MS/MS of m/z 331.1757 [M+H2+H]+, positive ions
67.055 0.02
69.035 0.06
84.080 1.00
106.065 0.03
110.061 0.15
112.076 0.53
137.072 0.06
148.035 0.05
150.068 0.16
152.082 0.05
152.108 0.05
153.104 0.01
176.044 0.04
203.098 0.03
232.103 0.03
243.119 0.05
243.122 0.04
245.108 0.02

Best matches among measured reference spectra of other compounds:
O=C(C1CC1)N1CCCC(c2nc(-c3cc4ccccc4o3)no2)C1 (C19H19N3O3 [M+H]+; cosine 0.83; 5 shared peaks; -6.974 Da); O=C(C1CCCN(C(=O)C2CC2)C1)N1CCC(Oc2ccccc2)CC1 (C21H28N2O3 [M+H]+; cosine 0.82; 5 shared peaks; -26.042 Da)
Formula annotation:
C17H20N4O3
Top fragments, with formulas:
152.108 C9H14NO+, 150.068 C7H8N3O+, 137.072 C7H9N2O+, 112.076 C6H10NO+, 110.061 C6H8NO+, 106.065 C7H8N+, 84.080 C5H10N+, 69.035 C4H5O+
Indicative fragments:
84.080 = tetrahydropyridinium (piperidine type)
Identified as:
1-cyclopropanecarbonyl-N-{3-methyl-[1,2]oxazolo[5,4-b]pyridin-5-yl}piperidine-3-carboxamide
Please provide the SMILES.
Cc1noc2ncc(NC(=O)C3CCCN(C(=O)C4CC4)C3)cc12
Instrument:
Bruker timsTOF Pro 2
Energy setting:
40 eV
Collision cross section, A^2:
180.1
